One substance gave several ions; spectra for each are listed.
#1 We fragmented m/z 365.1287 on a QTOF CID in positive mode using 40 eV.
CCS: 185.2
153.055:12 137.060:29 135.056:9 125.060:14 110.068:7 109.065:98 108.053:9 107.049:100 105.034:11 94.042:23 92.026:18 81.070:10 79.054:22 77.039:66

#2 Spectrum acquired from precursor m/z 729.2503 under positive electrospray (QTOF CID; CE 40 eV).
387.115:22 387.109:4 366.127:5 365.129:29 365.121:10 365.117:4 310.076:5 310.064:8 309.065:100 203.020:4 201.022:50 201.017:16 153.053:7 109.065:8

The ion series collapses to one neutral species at 364.1214 from 365.1287 as [M+H]+, 364.1215 from 729.2503 as [2M+H]+.
So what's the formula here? C16H20N4O4S
Top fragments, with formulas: from the [M+H]+ precursor, 137.060 C8H9O2+; 109.065 C7H9O+; 107.049 C7H7O+; 94.042 C4H4N3+; 77.039 C6H5+
Inferred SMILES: COc1ccc(OC)c(S(=O)(=O)Nc2nn(C(C)(C)C)cc2C#N)c1
